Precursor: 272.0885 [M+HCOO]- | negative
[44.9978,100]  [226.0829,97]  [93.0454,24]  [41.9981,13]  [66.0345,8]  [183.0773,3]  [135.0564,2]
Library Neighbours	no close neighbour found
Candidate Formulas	C7H15F2N3OS (-0.4 ppm), C9H13N3O4 (-1.4 ppm), C9H19ClFNS (-3.4 ppm); 4 CHNOPSFCl formulas within 5 ppm
Formula	C9H13N3O4
Neutral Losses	CH2O2 (formic acid from the adduct) to 226.0829
Smiles	Nc1ccn(C2CC(O)C(CO)O2)c(=O)n1
Instrument	Orbitrap ID-X
Collision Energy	merged NCE 15/20/60
